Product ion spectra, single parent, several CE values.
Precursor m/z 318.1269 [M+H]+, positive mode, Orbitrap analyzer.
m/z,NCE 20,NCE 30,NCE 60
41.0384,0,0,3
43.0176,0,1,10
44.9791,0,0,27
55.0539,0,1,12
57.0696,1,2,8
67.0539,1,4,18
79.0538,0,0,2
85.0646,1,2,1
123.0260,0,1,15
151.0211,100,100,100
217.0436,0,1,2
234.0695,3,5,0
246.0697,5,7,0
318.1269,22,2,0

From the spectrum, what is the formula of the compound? C16H19N3O2S. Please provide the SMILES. CSc1ccccc1C(=O)Nc1cnn(C2CCOCC2)c1.
